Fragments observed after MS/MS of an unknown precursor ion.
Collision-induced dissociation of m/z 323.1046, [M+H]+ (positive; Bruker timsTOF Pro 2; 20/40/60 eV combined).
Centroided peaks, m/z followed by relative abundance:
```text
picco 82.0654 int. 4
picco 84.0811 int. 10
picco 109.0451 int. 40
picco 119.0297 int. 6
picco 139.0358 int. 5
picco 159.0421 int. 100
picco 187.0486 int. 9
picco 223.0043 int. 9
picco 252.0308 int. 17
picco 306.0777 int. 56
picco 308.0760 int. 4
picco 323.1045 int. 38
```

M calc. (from [M+H]+): 323.1046 - 1.0073 = 322.0973 Da
formula_candidates=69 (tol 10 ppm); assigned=C13H17F3N2O2S; error=+3.2 ppm; rdbe=5
Proposed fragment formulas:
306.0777 C13H15F3NO2S+, loss of ammonia (H3N)
252.0308 C9H9F3NO2S+, loss of C4H9N
223.0043 C8H6F3O2S+, loss of C5H12N2
159.0421 C8H6F3+, loss of C5H12N2O2S
84.0811 C5H10N+, loss of C8H8F3NO2S
Fragment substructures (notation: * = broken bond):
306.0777 *CC1CCCN1S(=O)(=O)c1cc(C(F)(F)F)ccc1C
252.0308 *CN(*)S(=O)(=O)c1cc(C(F)(F)F)ccc1C
223.0043 *S(=O)(=O)c1cc(C(F)(F)F)ccc1C
159.0421 *c1cc(C(F)(F)F)ccc1C
Record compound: 1-{1-[2-methyl-5-(trifluoromethyl)benzenesulfonyl]pyrrolidin-2-yl}methanamine [C13H17F3N2O2S] Cc1ccc(C(F)(F)F)cc1S(=O)(=O)N1CCCC1CN
